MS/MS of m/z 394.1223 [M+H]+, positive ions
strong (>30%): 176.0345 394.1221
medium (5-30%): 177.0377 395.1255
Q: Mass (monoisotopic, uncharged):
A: 393.1147
Q: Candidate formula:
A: C21H19N3O3S
Q: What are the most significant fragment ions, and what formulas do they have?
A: 176.0345 C9H6NO3+
Q: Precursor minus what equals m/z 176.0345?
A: C12H14N2S
Q: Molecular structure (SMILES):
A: O=C1COc2ccc(C(=O)N3CCC(c4nc5ccccc5s4)CC3)cc2N1
Q: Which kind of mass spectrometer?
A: Bruker timsTOF Pro 2
Q: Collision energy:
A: 20 eV
Q: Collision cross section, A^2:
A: 194.3
